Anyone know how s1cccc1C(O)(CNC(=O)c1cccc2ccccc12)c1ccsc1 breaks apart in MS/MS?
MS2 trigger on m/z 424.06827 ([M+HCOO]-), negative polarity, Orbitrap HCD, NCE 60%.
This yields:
* mz[44.99797]=0.40
* mz[82.99603]=0.33
* mz[138.00207]=0.41
* mz[139.00992]=0.15
* mz[165.99710]=1.00
* mz[166.06654]=0.04
* mz[182.06146]=0.17
* mz[210.05659]=0.11
* mz[234.05662]=0.05
* mz[260.07257]=0.04
* mz[276.04977]=0.15
* mz[294.06058]=0.21
